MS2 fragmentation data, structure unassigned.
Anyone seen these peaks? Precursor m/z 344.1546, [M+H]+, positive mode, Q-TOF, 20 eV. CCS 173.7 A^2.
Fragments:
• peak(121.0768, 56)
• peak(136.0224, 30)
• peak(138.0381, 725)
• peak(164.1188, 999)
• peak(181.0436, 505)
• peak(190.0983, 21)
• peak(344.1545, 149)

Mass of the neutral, [M+H]+ basis: 344.1546 - 1.0073 = 343.1473 Da
How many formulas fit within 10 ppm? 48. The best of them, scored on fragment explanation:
C17H21N5OS +1.9 ppm, 100%
C12H16F3N9 -2.2 ppm, 100%
C14H19F6N3 -2.9 ppm, 100%
C13H21N5O6 -5.4 ppm, 100%
C14H25N5OS2 -8.0 ppm, 100%
Fragment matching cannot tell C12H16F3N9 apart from C17H21N5OS; the correct formula is C17H21N5OS (+1.9 ppm, RDBE 10).
What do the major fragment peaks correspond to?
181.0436 C8H9N2OS+, loss of C9H13N3
164.1188 C9H14N3+, loss of C8H8N2OS
138.0381 C7H8NS+, loss of C10H14N4O
121.0768 C7H9N2+, loss of C10H13N3OS
These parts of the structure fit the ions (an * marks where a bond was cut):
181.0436 *C(=O)NC(c1nccs1)C1CC1
164.1188 *N1CCN(c2ccccn2)CC1
138.0381 *C(c1nccs1)C1CC1
Structure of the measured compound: N-[cyclopropyl(1,3-thiazol-2-yl)methyl]-4-(pyridin-2-yl)piperazine-1-carboxamide, C17H21N5OS, O=C(NC(c1nccs1)C1CC1)N1CCN(c2ccccn2)CC1.
